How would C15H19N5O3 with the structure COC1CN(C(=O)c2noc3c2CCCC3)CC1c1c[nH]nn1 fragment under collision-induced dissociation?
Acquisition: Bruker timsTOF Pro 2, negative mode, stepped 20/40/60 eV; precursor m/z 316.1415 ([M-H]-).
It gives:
66.0352 7 C4H4N-
94.0298 2 C5H4NO-
107.0485 3 C7H7O-
108.0571 5 C5H6N3-
120.0456 4 C7H6NO-
122.0615 100 C7H8NO-
133.0515 3 C6H5N4-
135.0676 10 C6H7N4-
167.0940 24 C7H11N4O-
284.1159 2 C14H14N5O2-
288.1471 10 C14H18N5O2-
316.1421 65 C15H18N5O3-
CCS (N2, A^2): 174.0
